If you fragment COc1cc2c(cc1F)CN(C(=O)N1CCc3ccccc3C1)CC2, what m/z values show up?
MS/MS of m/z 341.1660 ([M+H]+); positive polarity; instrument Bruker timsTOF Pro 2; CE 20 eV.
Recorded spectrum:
#peak_mz  Abund
117.070  2
142.066  5
160.076  100
208.077  77
341.167  30
CCS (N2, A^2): 181.9
